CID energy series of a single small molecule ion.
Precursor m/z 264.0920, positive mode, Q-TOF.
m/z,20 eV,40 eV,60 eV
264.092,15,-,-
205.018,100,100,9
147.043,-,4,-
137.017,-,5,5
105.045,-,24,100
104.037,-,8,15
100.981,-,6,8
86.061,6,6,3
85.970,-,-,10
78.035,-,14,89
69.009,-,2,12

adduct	[M+H]+
fragments	205.018 C8H5N4OS+, 78.035 C5H4N+, 69.009 C2HN2O+
formula	C11H13N5OS
smiles	CCN(C)C(=O)Nc1nnc(-c2ccccn2)s1
